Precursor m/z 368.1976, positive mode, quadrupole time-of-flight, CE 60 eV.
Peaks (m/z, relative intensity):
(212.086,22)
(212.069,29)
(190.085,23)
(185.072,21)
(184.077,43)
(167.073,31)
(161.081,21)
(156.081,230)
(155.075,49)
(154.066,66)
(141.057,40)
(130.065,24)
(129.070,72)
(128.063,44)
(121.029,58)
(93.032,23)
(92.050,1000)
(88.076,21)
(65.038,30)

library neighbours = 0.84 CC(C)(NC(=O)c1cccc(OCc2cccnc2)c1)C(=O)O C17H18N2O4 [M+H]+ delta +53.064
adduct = [M+H]+
formula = C21H25N3O3
groups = amide; tertiary amine; benzene ring; pyridine; morpholine; pyrrolidine
smiles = O=C(c1cccc(OCc2cccnc2)c1)N1CCC(N2CCOCC2)C1
